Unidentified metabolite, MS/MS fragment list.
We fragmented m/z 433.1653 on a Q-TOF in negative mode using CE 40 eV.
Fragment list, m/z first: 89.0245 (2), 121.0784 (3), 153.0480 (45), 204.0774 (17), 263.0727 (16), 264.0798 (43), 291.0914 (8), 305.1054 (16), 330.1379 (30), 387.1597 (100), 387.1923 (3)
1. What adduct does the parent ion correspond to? [M+HCOO]-
2. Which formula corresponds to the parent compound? C20H25ClN4O2
3. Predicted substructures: amide, lactam, benzene ring, imidazole, aryl chloride
4. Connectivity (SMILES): CN1C(=O)CC(C(=O)NCC(C)(C)c2cccc(Cl)c2)C1c1nccn1C
